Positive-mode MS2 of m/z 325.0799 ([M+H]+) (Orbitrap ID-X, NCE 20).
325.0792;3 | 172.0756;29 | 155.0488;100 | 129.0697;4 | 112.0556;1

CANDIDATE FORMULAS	C18H13FN2OS (-2.0 ppm), C8H18ClFN2O8 (-2.9 ppm), C13H16N4O2S2 (+3.6 ppm); 46 CHNOPSFCl formulas within 5 ppm
FORMULA	C18H13FN2OS
FRAGMENTS	172.0756 C11H10NO+; 155.0488 C11H7O+; 129.0697 C10H9+
SMILES	O=C(NC(=S)Nc1ccccc1F)c1ccc2ccccc2c1
NAME	N-[(2-fluorophenyl)carbamothioyl]naphthalene-2-carboxamide
